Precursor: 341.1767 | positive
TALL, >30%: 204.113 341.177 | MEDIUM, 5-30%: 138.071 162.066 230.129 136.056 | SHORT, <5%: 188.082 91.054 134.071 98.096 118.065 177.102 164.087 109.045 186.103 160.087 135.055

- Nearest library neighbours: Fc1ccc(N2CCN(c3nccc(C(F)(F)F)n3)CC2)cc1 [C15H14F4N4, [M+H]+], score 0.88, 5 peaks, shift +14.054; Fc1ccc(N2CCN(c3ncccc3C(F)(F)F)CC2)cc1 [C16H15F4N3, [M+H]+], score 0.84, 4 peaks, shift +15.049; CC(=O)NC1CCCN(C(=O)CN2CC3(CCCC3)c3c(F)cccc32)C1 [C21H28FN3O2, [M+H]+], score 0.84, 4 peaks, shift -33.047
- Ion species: [M+H]+
- What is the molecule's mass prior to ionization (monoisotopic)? 340.1699
- Assigned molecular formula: C19H21FN4O
- Precursor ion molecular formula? C19H22FN4O+
- What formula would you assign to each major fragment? 230.129 C13H16N3O+, 204.113 C11H14N3O+, 162.066 C8H8N3O+, 138.071 C8H9FN+, 136.056 C8H7FN+
- Resolved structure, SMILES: CC1CC(=O)c2cnc(N3CCN(c4ccc(F)cc4)CC3)nc2C1
- Instrument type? Orbitrap ID-X
- CE: merged NCE 20/30/60
